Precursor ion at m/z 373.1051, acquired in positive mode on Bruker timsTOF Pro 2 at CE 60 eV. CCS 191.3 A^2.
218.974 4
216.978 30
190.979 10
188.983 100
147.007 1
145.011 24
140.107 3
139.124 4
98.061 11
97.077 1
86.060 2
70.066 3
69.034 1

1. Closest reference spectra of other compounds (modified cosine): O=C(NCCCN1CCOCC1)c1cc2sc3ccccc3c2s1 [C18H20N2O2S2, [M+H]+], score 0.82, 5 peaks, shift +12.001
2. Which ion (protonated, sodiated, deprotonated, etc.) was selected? [M+H]+
3. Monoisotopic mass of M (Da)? 372.0966
4. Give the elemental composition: C19H20N2O2S2
5. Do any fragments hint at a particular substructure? 70.066 = pyrrolinium (proline/pyrrolidine immonium)
6. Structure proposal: N(CC(C)CN1CCCC1=O)C(=O)c1cc2sc3ccccc3c2s1
